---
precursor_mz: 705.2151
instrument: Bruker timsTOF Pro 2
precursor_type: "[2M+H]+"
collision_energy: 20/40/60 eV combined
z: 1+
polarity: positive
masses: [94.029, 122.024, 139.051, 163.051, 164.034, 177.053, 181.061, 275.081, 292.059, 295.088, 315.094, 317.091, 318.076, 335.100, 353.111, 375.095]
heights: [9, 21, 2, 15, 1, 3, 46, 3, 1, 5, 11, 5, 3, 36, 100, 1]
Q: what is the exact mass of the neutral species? 352.1035. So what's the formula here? C17H15F3N2O3. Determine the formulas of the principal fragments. 353.111 C17H16F3N2O3+, 335.100 C17H14F3N2O2+, 315.094 C17H13F2N2O2+, 181.061 C8H9N2O3+, 122.024 C6H4NO2+, 94.029 C5H4NO+. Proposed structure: FC(F)(F)c1cccc(C2CC(O)CN2C(=O)c2cccc(=O)[nH]2)c1.
